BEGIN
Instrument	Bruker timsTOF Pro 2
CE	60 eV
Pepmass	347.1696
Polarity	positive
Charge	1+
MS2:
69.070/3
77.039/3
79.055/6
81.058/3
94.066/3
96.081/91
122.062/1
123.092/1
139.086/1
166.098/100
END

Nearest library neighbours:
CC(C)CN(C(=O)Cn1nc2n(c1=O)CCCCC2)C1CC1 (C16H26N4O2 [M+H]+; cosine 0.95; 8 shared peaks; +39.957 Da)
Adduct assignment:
[M+H]+
Assigned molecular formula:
C15H21F3N4O2
Precursor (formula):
C15H22F3N4O2+
Can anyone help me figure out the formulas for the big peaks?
96.081 C6H10N+; 94.066 C6H8N+; 69.070 C5H9+
Substructures:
amide; trifluoromethyl
Enter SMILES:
O=C(Cn1nc2n(c1=O)CCCCC2)N(CC(F)(F)F)C1CCC1
